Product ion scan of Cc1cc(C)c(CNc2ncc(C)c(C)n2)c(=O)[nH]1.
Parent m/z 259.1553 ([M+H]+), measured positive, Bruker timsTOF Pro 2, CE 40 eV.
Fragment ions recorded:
LARGE (over 30%)	108.081	136.077
MEDIUM (5 to 30%)	93.058	124.088
SMALL (up to 5%)	80.051	91.055	92.050	106.066	107.073
